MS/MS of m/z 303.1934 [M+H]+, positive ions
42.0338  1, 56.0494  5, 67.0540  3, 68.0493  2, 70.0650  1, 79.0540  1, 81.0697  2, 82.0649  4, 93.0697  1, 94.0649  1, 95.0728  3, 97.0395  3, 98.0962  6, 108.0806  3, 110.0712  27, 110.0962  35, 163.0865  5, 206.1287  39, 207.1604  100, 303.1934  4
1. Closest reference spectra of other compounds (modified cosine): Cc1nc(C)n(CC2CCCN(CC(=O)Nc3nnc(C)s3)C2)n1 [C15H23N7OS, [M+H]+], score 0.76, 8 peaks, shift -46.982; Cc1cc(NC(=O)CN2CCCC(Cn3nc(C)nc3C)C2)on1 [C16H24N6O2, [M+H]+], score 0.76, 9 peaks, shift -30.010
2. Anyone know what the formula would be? C15H22N6O
3. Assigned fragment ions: 207.1604 C11H19N4+, 206.1287 C11H16N3O+, 163.0865 C9H11N2O+, 110.0962 C7H12N+, 110.0712 C5H8N3+, 98.0962 C6H12N+, 82.0649 C5H8N+, 56.0494 C3H6N+
4. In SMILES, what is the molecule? Cc1nnc(CN2CCC(COc3ncccn3)CC2)n1C
5. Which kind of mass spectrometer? Orbitrap ID-X
6. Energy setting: NCE 15/20/60 merged
